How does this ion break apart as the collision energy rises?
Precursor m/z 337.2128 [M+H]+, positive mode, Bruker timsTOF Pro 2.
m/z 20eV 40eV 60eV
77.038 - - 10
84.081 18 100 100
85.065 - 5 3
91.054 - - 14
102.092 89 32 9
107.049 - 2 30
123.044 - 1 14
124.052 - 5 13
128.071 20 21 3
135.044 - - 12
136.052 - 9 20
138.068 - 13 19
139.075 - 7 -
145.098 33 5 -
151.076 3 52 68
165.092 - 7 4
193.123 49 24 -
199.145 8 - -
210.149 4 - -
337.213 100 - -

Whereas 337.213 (C18H29N2O4+) is the most intense fragment under gentle conditions, 84.081 (C5H10N+) prevails under harsh ones.
fragments	193.123 C12H17O2+, 145.098 C6H13N2O2+, 138.068 C8H10O2+, 136.052 C8H8O2+, 135.044 C8H7O2+, 128.071 C6H10NO2+, 124.052 C7H8O2+, 123.044 C7H7O2+
formula	C18H28N2O4
smiles	COc1ccc(C(C)(C)CNC(=O)N2CCCC(O)C2)cc1OC
name	N-[2-(3,4-dimethoxyphenyl)-2-methylpropyl]-3-hydroxypiperidine-1-carboxamide
